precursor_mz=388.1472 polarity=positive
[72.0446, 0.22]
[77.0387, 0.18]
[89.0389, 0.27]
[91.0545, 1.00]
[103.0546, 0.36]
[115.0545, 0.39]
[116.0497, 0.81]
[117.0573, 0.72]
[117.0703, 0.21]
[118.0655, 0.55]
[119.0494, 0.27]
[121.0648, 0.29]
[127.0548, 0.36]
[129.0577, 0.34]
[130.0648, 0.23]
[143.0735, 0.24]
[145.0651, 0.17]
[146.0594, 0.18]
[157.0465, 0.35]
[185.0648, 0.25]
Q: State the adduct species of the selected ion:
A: [M+H]+
Q: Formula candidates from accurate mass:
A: C15H22F5N3OS (-1.2 ppm), C20H19F2N3O3 (+1.2 ppm), C17H29Cl2F2NS (+8.6 ppm); 108 CHNOPSFCl formulas within 10 ppm
Q: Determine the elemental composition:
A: C20H19F2N3O3
Q: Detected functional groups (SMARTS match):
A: nitrile; urea; benzene ring; morpholine
Q: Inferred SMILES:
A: N#Cc1cccc(CNC(=O)N2CCOC(c3cccc(OC(F)F)c3)C2)c1
Q: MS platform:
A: Bruker timsTOF Pro 2
Q: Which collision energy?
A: 60 eV
Q: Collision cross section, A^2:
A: 182.6
